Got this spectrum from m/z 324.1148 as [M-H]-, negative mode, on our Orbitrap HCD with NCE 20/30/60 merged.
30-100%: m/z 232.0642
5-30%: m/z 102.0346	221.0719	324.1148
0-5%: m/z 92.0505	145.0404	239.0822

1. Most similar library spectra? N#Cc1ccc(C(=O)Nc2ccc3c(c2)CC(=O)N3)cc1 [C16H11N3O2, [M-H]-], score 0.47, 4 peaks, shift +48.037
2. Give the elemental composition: C21H15N3O
3. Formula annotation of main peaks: 232.0642 C15H8N2O-; 221.0719 C14H9N2O-; 102.0346 C7H4N-
4. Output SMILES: N#Cc1ccc(C=Nc2ccccc2C(=O)Nc2ccccc2)cc1
